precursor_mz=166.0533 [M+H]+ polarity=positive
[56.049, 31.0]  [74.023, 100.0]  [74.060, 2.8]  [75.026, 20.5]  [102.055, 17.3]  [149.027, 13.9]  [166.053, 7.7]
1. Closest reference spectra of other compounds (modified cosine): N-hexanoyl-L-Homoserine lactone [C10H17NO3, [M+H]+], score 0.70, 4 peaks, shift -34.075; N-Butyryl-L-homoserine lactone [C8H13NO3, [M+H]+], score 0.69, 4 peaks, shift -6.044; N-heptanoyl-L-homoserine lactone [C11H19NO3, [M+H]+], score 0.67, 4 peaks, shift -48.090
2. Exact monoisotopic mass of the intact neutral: 165.0460
3. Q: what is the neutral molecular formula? C5H11NO3S
4. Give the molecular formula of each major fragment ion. 75.026 C3H7S+; 74.023 C2H4NO2+; 56.049 C3H6N+
5. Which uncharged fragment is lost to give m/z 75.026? C2H5NO3
6. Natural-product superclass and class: Amino acids and Peptides > Small peptides > Aminoacids
7. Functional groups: carboxylic acid; primary amine
8. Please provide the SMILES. C[S+]([O-])CCC(N)C(=O)O
9. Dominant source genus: Bombyx
10. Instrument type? Orbitrap ID-X
11. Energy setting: NCE 20%
